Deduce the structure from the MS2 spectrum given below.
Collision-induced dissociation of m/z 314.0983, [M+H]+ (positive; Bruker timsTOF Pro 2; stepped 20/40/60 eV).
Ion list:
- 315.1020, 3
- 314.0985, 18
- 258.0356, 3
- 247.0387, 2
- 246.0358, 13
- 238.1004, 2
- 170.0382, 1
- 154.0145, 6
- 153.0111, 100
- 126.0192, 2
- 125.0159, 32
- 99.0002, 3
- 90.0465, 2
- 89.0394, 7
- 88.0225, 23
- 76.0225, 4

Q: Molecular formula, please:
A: C15H20ClNO2S
Q: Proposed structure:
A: Cc1ccc(C(=O)N2CCS(=O)C(C)(C)CC2)c(Cl)c1
